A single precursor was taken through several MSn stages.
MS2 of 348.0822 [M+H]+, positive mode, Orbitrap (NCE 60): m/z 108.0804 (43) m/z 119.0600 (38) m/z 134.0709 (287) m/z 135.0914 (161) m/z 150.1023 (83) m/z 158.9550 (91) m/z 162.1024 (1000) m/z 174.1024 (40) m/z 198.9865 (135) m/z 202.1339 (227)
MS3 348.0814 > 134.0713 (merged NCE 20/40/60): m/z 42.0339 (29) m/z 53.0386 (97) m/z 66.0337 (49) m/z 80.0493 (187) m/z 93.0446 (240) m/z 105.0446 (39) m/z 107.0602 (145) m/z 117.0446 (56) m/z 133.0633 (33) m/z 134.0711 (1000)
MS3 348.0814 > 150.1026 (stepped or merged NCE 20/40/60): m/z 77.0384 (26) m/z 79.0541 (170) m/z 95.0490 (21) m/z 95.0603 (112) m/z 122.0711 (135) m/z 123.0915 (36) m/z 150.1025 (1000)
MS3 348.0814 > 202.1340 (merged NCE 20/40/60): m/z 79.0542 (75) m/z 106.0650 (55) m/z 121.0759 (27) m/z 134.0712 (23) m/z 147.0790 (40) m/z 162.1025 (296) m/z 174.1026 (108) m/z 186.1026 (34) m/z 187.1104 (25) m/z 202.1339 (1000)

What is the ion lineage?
C15H19BrN5+ -(C8H11BrN2)-> C7H8N3+
C15H19BrN5+ -(C7H7BrN2)-> C8H12N3+
C15H19BrN5+ -(C3H3BrN2)-> C12H16N3+
Q: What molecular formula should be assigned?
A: C15H18BrN5
Q: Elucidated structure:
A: Brc1cnn(CC2CN(c3ncnc4c3CCCC4)C2)c1
